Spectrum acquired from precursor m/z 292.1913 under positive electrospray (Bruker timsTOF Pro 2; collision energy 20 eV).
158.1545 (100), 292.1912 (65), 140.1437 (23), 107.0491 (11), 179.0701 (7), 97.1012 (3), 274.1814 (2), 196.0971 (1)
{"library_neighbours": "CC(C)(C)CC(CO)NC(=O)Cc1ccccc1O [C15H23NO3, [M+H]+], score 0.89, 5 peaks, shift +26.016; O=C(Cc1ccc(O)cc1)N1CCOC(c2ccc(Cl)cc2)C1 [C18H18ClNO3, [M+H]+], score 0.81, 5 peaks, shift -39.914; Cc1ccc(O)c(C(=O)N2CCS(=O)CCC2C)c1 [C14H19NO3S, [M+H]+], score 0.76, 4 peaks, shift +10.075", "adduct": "[M+H]+", "neutral_mass": "291.1834", "candidate_formulas": "C17H25NO3 (+2.0 ppm), C15H22FN5 (-6.5 ppm), C14H29NO3S (-9.6 ppm); 9 CHNOPSFCl formulas within 10 ppm", "formula": "C17H25NO3", "smiles": "C1(CN(CCO)C(=O)Cc2ccccc2O)CCCCC1"}
